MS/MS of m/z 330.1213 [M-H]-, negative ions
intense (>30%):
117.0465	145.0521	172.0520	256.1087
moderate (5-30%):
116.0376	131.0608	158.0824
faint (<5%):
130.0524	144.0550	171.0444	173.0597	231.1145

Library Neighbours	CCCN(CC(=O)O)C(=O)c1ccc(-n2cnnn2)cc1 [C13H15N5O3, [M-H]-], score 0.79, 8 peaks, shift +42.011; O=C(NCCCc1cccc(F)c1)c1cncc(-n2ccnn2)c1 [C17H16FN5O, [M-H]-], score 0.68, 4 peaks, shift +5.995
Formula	C15H17N5O4
Groups	carboxylic acid, amide, benzene ring
Smiles	O=C(O)CN(C(=O)c1ccc(-n2cnnn2)cc1)C1CCOCC1
Instrument	Bruker timsTOF Pro 2
Collision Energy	40 eV
Ccs	182.8
